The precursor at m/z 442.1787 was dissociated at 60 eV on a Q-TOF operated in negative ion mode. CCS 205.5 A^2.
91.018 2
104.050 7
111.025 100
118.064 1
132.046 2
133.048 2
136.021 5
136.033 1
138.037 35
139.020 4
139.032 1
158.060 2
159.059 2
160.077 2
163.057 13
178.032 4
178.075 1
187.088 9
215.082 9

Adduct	[M+HCOO]-
Candidate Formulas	C22H24FN3O3 (+0.8 ppm), C24H28ClNO2 (-0.9 ppm), C17H33ClNO5P (+5.1 ppm), C22H24F5N (-6.0 ppm); 87 CHNOPSFCl formulas within 10 ppm
Formula	C22H24FN3O3
Fragments	163.057 C10H8FO-, 138.037 C7H5FNO-, 111.025 C6H4FO-
Smiles	O=C(NCc1cccc(C(=O)NC2CC2)c1)NC1CCCOc2c(F)cccc21
